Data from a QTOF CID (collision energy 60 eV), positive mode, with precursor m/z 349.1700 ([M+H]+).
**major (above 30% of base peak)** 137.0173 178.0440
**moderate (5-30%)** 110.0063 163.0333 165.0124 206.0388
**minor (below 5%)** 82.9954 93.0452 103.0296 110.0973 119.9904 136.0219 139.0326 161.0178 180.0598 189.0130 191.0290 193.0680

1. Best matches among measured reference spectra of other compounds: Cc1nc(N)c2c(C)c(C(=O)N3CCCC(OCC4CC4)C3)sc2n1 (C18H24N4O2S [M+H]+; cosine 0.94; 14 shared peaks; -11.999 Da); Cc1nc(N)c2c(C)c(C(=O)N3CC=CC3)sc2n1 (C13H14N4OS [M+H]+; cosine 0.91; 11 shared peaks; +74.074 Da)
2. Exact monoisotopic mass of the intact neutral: 348.1620
3. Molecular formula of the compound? C17H24N4O2S
4. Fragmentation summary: 206.0388 C9H8N3OS+; 189.0130 C9H5N2OS+; 178.0440 C8H8N3S+; 163.0333 C8H7N2S+
5. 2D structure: COCC1CCCCN(C(=O)c2sc3nc(C)nc(N)c3c2C)C1
